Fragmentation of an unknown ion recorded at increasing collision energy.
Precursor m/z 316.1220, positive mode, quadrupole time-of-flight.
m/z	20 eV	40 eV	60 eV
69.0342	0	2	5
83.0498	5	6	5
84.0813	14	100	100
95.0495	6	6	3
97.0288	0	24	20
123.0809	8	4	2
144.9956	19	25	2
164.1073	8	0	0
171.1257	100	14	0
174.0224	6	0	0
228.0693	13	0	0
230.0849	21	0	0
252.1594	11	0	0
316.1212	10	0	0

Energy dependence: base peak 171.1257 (C9H17NO2+) at low CE -> 84.0813 (C5H10N+) at high CE.
1. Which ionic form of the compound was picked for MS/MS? [M+H]+
2. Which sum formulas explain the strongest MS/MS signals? 230.0849 C10H16NO3S+, 228.0693 C10H14NO3S+, 171.1257 C9H17NO2+, 144.9956 C5H5O3S+, 97.0288 C5H5O2+, 84.0813 C5H10N+
3. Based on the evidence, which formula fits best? C14H21NO5S
4. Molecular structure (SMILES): Cc1ccc(S(=O)(=O)N2CC(C)(C)OC3(CCOC3)C2)o1
